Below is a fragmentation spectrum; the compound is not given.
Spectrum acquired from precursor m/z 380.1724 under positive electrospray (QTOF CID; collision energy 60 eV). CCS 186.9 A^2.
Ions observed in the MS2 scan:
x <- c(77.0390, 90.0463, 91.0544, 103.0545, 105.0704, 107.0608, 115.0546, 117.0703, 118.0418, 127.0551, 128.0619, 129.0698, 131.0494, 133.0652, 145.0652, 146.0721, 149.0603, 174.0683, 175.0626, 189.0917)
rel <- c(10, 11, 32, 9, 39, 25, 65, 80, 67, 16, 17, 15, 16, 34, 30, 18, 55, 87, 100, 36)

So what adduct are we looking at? [M+H]+. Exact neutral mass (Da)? 379.1644. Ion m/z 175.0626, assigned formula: C8H7N4O+. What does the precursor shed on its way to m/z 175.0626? C12H15NO2. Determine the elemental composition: C20H21N5O3. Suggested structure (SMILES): Cc1cc(C)n2nc(C(=O)N3CCCC3c3ccc4c(c3)OCCO4)nc2n1.
